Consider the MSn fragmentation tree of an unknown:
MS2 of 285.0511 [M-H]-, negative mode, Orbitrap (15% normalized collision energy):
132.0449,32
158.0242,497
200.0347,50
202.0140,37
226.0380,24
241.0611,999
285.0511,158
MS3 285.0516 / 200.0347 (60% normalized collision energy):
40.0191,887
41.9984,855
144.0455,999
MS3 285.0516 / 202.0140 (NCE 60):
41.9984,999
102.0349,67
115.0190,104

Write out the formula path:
C14H9N2O5-, minus C4H5NO gives C10H4NO4-
Question: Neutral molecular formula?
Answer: C14H10N2O5
Question: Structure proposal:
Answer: Cc1cc(C(=O)Nc2ccc3oc(C(=O)O)cc3c2)on1
